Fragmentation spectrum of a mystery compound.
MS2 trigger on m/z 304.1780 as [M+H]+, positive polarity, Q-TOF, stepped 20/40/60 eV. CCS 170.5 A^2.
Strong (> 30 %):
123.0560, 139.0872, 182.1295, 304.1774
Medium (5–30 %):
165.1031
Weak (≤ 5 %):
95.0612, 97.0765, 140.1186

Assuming [M+H]+, what neutral mass results? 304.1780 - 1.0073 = 303.1707 Da.
Of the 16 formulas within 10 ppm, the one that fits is C15H21N5O2 (+4.0 ppm, RDBE 8).
Assigned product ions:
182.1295 C9H16N3O+, loss of C6H6N2O
165.1031 C9H13N2O+, loss of C6H9N3O
139.0872 C7H11N2O+, loss of C8H11N3O
123.0560 C6H7N2O+, loss of C9H15N3O
For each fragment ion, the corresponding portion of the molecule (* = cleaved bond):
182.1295 *N1CCCC(c2nnc(C)o2)C1C
165.1031 *CCCC(c1nnc(C)o1)C(*)C
123.0560 *C(=O)c1n[nH]c(C)c1C
The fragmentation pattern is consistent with n1[nH]c(C)c(C)c1C(=O)N1CCCC(c2nnc(C)o2)C1C, formula C15H21N5O2.
